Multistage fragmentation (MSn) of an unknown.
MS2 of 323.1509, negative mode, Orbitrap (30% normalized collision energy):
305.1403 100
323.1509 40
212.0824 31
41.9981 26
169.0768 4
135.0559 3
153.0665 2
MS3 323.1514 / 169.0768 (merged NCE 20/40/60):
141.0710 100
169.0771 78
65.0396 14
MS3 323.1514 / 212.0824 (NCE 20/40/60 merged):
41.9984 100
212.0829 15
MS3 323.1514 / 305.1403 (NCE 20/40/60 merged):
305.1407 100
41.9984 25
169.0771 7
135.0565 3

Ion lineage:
C18H19N4O2-, minus C7H10N2O2 gives C11H9N2-
C18H19N4O2-, minus C6H9NO gives C12H10N3O-
C18H19N4O2-, minus H2O gives C18H17N4O-
- Determine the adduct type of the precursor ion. [M-H]-
- What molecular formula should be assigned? C18H20N4O2
- Identify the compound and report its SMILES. Cc1ccc(-c2ccc(C(=O)NC3CCC(C(N)=O)C3)cc2)nn1
